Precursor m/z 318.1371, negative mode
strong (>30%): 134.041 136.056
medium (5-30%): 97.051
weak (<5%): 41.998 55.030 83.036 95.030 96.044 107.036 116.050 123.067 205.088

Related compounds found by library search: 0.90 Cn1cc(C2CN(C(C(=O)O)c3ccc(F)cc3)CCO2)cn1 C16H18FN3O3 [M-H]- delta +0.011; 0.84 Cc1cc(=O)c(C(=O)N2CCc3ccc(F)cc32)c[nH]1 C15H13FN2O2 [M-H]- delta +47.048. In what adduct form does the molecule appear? [M-H]-. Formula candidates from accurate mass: C15H18FN5O2 (-0.2 ppm), C11H23F2NO7 (+0.4 ppm), C10H19ClFN9 (+2.4 ppm), C14H22FNO6 (+4.0 ppm); 17 CHNOPSFCl formulas within 5 ppm. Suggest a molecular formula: C15H18FN5O2. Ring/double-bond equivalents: 9. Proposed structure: Cn1cnnc1N1CCN(C(C(=O)O)c2ccc(F)cc2)CC1. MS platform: Orbitrap ID-X. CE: NCE 60%.
